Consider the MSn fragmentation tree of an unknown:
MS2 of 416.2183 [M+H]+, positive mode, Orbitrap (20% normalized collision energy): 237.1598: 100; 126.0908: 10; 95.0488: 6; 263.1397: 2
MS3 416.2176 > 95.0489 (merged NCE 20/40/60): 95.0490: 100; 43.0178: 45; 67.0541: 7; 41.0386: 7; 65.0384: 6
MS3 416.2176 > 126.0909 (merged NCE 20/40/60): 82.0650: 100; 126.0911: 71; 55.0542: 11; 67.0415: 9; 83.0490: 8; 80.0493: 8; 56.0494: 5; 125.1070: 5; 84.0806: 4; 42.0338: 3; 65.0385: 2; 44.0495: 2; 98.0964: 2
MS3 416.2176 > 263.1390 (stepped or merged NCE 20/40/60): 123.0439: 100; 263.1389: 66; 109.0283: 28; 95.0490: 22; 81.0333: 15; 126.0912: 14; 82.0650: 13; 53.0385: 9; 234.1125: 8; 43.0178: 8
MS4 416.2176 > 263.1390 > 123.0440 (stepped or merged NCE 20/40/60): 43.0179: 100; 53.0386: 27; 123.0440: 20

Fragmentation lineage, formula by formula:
C22H30N3O5+ -(C16H23N3O4)-> C6H7O+
C22H30N3O5+ -(C15H18N2O4)-> C7H12NO+
C22H30N3O5+ -(C8H11NO2)-> C14H19N2O3+ -(C7H12N2O)-> C7H7O2+
Q: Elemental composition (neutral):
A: C22H29N3O5
Q: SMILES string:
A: COC(=O)c1c(C)[nH]c(C(=O)N2CCC(CC(=O)NCc3ccc(C)o3)CC2)c1C
